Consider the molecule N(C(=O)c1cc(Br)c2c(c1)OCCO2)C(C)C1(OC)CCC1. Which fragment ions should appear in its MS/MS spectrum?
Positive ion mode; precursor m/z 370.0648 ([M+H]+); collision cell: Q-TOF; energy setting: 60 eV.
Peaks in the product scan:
Mid-size peaks, 5-30% at m/z 156.965 [C6H6Br+]; 214.934 [C7H4BrO3+]; 136.053 [C8H8O2+].
Big peaks, 30-100% at m/z 184.924 [C6H2BrO2+]; 156.929 [C5H2BrO+]; 240.950 [C9H6BrO3+]; 212.955 [C8H6BrO2+].
Ion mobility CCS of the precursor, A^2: 180.7
